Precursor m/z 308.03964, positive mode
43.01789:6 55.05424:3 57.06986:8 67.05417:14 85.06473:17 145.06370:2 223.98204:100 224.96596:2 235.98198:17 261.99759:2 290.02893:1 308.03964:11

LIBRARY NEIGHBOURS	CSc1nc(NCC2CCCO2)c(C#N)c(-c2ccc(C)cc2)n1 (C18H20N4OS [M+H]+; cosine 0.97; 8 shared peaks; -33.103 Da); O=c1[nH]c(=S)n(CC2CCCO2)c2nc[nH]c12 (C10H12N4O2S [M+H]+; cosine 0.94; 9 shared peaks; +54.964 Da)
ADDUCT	[M+H]+
FORMULA	C13H14BrN3O
PRECURSOR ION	C13H15BrN3O+
SMILES	N(CC1CCCO1)c1ncc2cc(Br)ccc2n1
INSTRUMENT	Orbitrap ID-X
COLLISION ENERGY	NCE 45%
